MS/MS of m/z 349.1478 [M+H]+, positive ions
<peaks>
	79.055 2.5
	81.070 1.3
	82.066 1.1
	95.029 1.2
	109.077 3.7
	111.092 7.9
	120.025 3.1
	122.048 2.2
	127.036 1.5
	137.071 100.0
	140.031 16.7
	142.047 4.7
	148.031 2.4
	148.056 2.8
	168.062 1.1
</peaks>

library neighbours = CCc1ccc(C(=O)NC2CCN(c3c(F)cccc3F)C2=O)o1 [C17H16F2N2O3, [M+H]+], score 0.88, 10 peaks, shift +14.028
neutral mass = 348.1398
formula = C17H18F2N4O2
fragments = 142.047 C7H6F2N+; 140.031 C7H4F2N+; 137.071 C7H9N2O+; 111.092 C6H11N2+
smiles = Cc1nn(C)c(C)c1C(=O)NC1CCN(c2c(F)cccc2F)C1=O
instrument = Bruker timsTOF Pro 2
collision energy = 60 eV
ccs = 186.1
